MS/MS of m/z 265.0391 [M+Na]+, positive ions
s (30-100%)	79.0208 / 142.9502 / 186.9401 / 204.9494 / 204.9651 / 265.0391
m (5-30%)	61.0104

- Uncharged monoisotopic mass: 242.0503
- Which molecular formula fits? C10H8F2N2O3
- Instrument: Orbitrap ID-X
- Which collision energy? NCE 20
